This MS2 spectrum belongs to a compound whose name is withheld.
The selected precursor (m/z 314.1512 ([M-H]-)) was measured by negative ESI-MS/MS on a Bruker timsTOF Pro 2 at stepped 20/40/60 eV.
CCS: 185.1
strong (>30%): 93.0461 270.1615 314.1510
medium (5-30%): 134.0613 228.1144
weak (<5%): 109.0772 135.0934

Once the [M-H]- adduct is accounted for, M = 314.1512 + 1.0073 = 315.1585 Da.
Formula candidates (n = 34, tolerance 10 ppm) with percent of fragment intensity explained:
C17H21N3O3 +0.6 ppm, 99%
C11H22N7O2P +3.9 ppm, 67%
C13H17N9O +9.1 ppm, 66%
Fragment-based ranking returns C17H21N3O3; error = +0.6 ppm, RDBE = 9.
Main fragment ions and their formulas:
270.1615 C16H20N3O-, loss of carbon dioxide (CO2)
228.1144 C13H14N3O-, loss of C4H6O2
134.0613 C8H8NO-, loss of C9H12N2O2
93.0461 C5H5N2-, loss of C12H15NO3
The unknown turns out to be 3-methyl-5-({1-[1-(propan-2-yl)-1H-pyrazol-4-yl]ethyl}carbamoyl)benzoic acid; its formula is C17H21N3O3 and its SMILES is Cc1cc(C(=O)O)cc(C(=O)NC(C)c2cnn(C(C)C)c2)c1.
Configuration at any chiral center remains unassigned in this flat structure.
